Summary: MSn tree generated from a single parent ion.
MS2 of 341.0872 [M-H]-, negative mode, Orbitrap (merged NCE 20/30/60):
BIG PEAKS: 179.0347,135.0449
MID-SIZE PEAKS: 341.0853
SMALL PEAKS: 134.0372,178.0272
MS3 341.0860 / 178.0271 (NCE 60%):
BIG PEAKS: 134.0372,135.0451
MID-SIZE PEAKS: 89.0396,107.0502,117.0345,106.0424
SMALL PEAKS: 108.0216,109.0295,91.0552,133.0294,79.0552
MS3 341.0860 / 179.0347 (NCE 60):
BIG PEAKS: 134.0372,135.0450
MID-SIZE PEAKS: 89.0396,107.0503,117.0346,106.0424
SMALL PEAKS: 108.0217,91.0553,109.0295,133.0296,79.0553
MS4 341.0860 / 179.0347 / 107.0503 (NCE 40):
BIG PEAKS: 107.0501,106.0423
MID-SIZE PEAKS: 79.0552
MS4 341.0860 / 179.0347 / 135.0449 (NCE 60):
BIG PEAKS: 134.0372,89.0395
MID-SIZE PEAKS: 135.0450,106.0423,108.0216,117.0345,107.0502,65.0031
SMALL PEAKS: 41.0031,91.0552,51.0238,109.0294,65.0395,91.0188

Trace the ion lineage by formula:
C15H17O9-, minus C6H11O5 gives C9H6O4-
C15H17O9-, minus C6H10O5 gives C9H7O4-, minus C2O3 gives C7H7O-
C15H17O9-, minus C6H10O5 gives C9H7O4-, minus CO2 gives C8H7O2-
Q: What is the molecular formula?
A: C15H18O9
Q: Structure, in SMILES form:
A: O=C(O)C=Cc1ccc(O)c(OC2OC(CO)C(O)C(O)C2O)c1
Q: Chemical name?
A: Caffeic acid 3-glucoside
